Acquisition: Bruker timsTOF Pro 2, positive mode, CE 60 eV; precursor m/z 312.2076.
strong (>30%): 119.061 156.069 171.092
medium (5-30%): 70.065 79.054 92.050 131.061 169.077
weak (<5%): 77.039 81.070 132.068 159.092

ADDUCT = [M+H]+
NEUTRAL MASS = 311.1998
FORMULA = C19H25N3O
DIAGNOSTIC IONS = 77.039 = phenyl, 70.065 = pyrrolinium (proline/pyrrolidine immonium)
RDBE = 9
SMILES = C1CCC(CCC(=O)N2CCCC2c2nc3ccccc3[nH]2)C1
NAME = 1-[2-(1H-1,3-benzodiazol-2-yl)pyrrolidin-1-yl]-3-cyclopentylpropan-1-one
